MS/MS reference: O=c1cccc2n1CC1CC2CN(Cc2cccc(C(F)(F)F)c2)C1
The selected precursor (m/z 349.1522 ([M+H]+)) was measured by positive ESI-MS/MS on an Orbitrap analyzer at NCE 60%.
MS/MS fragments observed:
	[159.0415, 100] = C8H6F3+
	[141.0510, 45] = C8H7F2+
	[202.0837, 27] = C10H11F3N+
	[147.0678, 7] = C9H9NO+
	[146.0599, 5] = C9H8NO+
	[44.0495, 3] = C2H6N+
	[91.0541, 2] = C7H7+
